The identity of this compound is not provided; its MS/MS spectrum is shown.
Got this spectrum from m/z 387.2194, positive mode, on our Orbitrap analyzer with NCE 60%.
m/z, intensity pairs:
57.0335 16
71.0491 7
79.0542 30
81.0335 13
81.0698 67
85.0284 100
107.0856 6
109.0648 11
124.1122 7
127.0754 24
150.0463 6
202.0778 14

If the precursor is [M+H]+, then M = 387.2194 - 1.0073 = 386.2121 Da.
Mass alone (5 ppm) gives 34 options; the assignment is C21H27FN4O2, error +0.8 ppm, RDBE 10.
Top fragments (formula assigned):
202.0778 C11H9FN3+, loss of C10H19NO2
127.0754 C7H11O2+, loss of C14H17FN4
85.0284 C4H5O2+, loss of C17H23FN4
81.0698 C6H9+, loss of C15H19FN4O2
81.0335 C5H5O+, loss of C16H23FN4O
79.0542 C6H7+, loss of C15H21FN4O2
57.0335 C3H5O+, loss of C18H23FN4O
The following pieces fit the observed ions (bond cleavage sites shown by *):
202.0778 *C1CCN(c2ncc(C#N)cc2F)CC1
127.0754 *C(=O)CCC1CCCO1
Identified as N#Cc1cnc(N2CCC(C3(NC(=O)CCC4CCCO4)CC3)CC2)c(F)c1 (molecular formula C21H27FN4O2).
